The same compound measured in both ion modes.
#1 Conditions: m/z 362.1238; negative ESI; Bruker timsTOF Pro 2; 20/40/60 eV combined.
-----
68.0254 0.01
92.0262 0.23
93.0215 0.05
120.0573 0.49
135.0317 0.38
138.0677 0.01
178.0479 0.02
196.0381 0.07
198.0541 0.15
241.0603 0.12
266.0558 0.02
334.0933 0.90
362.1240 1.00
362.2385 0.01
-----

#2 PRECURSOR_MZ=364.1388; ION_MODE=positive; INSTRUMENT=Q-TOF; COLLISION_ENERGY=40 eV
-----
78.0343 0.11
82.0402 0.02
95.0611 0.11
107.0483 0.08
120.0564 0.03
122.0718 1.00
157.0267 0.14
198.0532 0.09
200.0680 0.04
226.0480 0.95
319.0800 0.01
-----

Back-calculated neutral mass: 363.1311 from 362.1238 as [M-H]-; 363.1315 from 364.1388 as [M+H]+.
Neutral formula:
C17H16F3N5O
Formula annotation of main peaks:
from the [M+H]+ precursor, 226.0480 C11H7F3NO+; 200.0680 C10H9F3N+; 198.0532 C10H7F3N+; 122.0718 C6H8N3+; 78.0343 C5H4N+
Molecular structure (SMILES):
c1cc2c(cc1C(F)(F)F)cc(C(=O)NC1(c3nnc[nH]3)CCC1)n2C
